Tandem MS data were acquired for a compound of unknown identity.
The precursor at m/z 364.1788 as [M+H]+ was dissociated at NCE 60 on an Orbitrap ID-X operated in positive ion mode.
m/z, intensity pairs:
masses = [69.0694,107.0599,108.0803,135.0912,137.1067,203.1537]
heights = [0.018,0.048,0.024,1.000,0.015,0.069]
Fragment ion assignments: 203.1537 C13H19N2+, 135.0912 C8H11N2+
Assign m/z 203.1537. C13H19N2+
Chemical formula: C17H25N5O2S
What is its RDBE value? 8
Groups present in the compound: sulfonamide, imidazole, pyrazole
SMILES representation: Cn1cnc(S(=O)(=O)NCc2nn(C3CCCC3)c3c2CCCC3)c1
